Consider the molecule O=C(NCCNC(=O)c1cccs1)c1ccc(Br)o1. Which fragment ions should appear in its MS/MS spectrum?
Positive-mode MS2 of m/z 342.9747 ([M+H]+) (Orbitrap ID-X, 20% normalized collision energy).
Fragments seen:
342.974|242 C12H12BrN2O3S+,324.964|71 C12H10BrN2O2S+,258.971|75 C8H8BrN2O3+,215.965|440 C7H7BrNO2+,214.981|999 C7H8BrN2O+,197.038|71 C8H9N2O2S+,172.923|80 C5H2BrO2+,154.032|346 C7H8NOS+,153.048|78 C7H9N2S+,110.990|652 C5H3OS+
